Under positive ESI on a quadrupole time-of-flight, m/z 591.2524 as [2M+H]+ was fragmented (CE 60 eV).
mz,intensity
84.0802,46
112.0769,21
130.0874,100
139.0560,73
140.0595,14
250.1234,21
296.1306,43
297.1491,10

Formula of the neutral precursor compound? C15H18FNO4. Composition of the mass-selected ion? C30H37F2N2O8+. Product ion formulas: 250.1234 C14H17FNO2+; 130.0874 C6H12NO2+; 112.0769 C6H10NO+; 84.0802 C5H10N+. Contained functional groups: carboxylic acid; amide; methoxy; benzene ring; pyrrolidine; aryl fluoride. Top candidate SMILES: COc1ccc(CC(=O)N2CCC(C)(C(=O)O)C2)cc1F.
